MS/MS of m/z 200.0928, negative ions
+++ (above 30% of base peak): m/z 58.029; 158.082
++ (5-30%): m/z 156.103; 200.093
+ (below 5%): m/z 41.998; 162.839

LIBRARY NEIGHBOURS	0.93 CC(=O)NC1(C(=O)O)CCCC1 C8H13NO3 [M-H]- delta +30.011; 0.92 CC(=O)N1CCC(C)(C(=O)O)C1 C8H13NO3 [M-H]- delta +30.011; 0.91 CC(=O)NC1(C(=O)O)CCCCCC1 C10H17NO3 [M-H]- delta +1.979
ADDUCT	[M-H]-
NEUTRAL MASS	201.1001
FORMULA	C9H15NO4
PRECURSOR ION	C9H14NO4-
SMILES	CC(=O)NC(C(=O)O)C1CCOCC1
INSTRUMENT	Orbitrap ID-X
COLLISION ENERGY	NCE 30
